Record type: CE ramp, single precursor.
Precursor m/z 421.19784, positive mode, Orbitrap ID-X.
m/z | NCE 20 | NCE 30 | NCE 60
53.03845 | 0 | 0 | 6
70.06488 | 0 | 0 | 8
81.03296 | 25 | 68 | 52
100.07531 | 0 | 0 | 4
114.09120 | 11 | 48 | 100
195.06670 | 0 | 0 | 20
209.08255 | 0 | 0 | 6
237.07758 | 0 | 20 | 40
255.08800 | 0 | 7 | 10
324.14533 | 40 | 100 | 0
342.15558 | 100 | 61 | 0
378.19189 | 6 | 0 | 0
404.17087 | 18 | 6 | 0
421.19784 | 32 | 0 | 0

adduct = [M+H]+
fragments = 404.17087 C22H22N5O3+, 324.14533 C17H18N5O2+, 237.07758 C13H9N4O+, 195.06670 C11H7N4+, 114.09120 C6H12NO+, 81.03296 C5H5O+
formula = C22H24N6O3
smiles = Nc1c(C(=O)NCc2ccco2)c2nc3ccccc3nc2n1CCN1CCOCC1
